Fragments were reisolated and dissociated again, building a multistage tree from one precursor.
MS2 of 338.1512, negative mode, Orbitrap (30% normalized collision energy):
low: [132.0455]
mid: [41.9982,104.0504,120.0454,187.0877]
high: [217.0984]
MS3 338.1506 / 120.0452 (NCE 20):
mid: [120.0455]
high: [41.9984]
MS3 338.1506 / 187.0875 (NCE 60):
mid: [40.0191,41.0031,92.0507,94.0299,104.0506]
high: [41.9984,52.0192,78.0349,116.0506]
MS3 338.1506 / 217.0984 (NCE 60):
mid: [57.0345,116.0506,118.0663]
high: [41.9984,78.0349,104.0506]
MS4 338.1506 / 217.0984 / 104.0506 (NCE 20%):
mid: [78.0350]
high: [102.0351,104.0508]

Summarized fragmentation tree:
C19H20N3O3-, minus C12H14N2O2 gives C7H6NO-
C19H20N3O3-, minus C8H9NO2 gives C11H11N2O-
C19H20N3O3-, minus C7H7NO gives C12H13N2O2-, minus C5H7NO2 gives C7H6N-
adduct	[M-H]-
formula	C19H21N3O3
smiles	O=C(NC(Cc1cccnc1)C(=O)NC1CCOC1)c1ccccc1
